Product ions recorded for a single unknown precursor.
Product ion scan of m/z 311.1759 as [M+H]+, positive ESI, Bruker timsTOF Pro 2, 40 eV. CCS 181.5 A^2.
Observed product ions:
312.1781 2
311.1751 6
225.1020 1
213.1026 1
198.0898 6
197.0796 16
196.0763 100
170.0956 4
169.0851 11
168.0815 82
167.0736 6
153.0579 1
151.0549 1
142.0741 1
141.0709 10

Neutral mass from [M+H]+: 311.1759 - 1.0073 = 310.1686 Da.
25 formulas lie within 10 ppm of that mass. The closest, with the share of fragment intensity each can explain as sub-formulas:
C10H24FN6O2P +1.2 ppm, 87%
C19H22N2O2 +1.6 ppm, 88%
C9H20F2N8O2 +2.9 ppm, 87%
C11H26N4O4S +3.7 ppm, 84%
C12H19FN8O +6.6 ppm, 59%
Parsimony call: C19H22N2O2 (+1.6 ppm, RDBE 10) beats C9H20F2N8O2, which covers the fragments equally but needs more heteroatom kinds.
How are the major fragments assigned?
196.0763 C13H10NO+, loss of C6H13NO
170.0956 C12H12N+, loss of C7H11NO2
168.0815 C12H10N+, loss of C7H13NO2
167.0736 C12H9N+, loss of C7H14NO2
Spectrum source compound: Cc1nc(-c2ccccc2)ccc1C(=O)NCCC1CCCO1, C19H22N2O2.
